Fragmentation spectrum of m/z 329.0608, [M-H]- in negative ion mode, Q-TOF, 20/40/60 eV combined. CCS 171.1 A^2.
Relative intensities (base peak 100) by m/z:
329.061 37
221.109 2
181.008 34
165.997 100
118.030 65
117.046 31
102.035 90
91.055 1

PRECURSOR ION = C16H13N2O4S-
FORMULA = C16H14N2O4S
RDBE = 11
GROUPS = carboxylic acid; nitrile; sulfonamide; benzene ring
SMILES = N#Cc1ccc(S(=O)(=O)NC(Cc2ccccc2)C(=O)O)cc1
